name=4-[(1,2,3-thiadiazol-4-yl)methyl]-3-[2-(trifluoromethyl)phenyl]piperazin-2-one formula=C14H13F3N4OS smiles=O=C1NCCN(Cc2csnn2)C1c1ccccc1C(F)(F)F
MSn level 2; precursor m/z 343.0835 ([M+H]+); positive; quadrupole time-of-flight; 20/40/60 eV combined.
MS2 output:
Tall (30-100%): 224.076 [C11H10F2N2O+]	244.083	315.089 [C13H14F3N4S+]
Medium (5-30%): 134.041	142.044	154.047	159.043 [C8H6F3+]	168.053	174.054 [C8H7F3N+]	204.070 [C11H9FN2O+]	205.078 [C11H10FN2O+]	229.096 [C11H12F3N2+]	272.047 [C11H9F3N3S+]	303.072 [C14H12FN4OS+]	343.084 [C14H14F3N4OS+]
Short (0-5%): 70.996	167.055	175.067	185.072 [C11H9N2O+]	195.073 [C10H9F2N2+]
